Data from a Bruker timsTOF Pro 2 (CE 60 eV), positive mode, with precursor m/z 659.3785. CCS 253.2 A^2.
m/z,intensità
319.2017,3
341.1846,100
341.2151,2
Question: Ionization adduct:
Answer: [2M+Na]+
Question: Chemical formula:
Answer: C18H26N2O3
